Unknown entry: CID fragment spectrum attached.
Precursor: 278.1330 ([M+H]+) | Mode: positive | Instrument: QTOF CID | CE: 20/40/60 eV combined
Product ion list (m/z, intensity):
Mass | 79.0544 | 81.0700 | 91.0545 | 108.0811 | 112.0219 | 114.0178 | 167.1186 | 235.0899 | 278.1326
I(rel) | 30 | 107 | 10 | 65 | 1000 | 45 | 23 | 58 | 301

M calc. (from [M+H]+): 278.1330 - 1.0073 = 277.1257 Da
Elemental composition C14H19N3OS (+3.0 ppm, RDBE 7), picked from 20 formulas within 10 ppm.
Peak-by-peak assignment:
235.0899 C12H15N2OS+, loss of C2H5N
112.0219 C5H6NS+, loss of C9H14N2O
108.0811 C7H10N+, loss of C7H10N2OS
81.0700 C6H9+, loss of C8H11N3OS
Fragmentation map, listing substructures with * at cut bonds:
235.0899 *N(CCc1nccs1)C(=O)C1(*)CCCCC1
112.0219 *CCc1nccs1
108.0811 *C1(C#N)CCCCC1
81.0700 *C1(*)CCCCC1
The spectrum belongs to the C14H19N3OS compound CN(CCc1nccs1)C(=O)C1(C#N)CCCCC1.
